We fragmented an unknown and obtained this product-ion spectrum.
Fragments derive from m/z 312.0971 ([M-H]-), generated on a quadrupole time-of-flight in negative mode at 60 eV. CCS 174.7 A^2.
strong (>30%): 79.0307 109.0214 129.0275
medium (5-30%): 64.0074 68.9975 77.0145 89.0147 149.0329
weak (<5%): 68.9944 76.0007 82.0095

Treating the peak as [M-H]- leaves a neutral of 312.0971 + 1.0073 = 313.1044 Da.
formula_candidates=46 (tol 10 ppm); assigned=C14H14F3N3O2; error=+1.8 ppm; rdbe=8
Interpreting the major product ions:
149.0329 C5H4F3N2-, loss of C9H9NO2
129.0275 C5H3F2N2-, loss of C9H10FNO2
89.0147 C5HN2-, loss of C9H12F3NO2
79.0307 C4H3N2-, loss of C10H10F3NO2
77.0145 C4HN2-, loss of C10H12F3NO2
Candidate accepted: Cc1c(C(F)(F)F)n[nH]c1C(=O)NCc1ccc(CO)cc1, C14H14F3N3O2.
